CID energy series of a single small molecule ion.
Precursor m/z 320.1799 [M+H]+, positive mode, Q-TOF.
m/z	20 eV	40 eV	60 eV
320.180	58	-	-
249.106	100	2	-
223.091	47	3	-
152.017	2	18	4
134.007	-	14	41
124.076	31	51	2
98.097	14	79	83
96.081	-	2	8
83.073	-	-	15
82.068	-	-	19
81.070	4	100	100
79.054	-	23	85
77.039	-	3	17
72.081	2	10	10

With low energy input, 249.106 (C13H17N2OS+) is the prominent product ion; with high energy input, 81.070 (C6H9+) is.
formula	C17H25N3OS
name	N-[2-(pyrrolidin-1-yl)-2-(thiophen-3-yl)ethyl]-4-azaspiro[2.4]heptane-4-carboxamide
smiles	O=C(NCC(c1ccsc1)N1CCCC1)N1CCCC12CC2
